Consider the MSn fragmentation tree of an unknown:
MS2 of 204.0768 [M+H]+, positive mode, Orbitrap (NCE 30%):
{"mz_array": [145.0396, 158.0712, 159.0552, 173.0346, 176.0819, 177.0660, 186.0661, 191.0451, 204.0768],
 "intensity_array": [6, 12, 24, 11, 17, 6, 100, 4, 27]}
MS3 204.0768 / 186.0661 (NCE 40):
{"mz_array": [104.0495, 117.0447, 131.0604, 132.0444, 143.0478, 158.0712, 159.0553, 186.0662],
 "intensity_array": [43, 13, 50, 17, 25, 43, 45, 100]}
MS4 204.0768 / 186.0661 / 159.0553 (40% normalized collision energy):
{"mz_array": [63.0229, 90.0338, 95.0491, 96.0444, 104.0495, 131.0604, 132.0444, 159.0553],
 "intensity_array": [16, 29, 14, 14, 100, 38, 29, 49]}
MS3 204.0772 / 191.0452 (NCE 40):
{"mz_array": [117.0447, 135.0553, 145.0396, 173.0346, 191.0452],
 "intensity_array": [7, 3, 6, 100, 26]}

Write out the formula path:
C10H10N3O2+, minus H2O gives C10H8N3O+, minus CHN gives C9H7N2O+
Question: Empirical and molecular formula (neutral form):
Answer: C10H9N3O2
Question: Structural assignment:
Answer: Cn1cc(-c2ncccc2C(=O)O)cn1
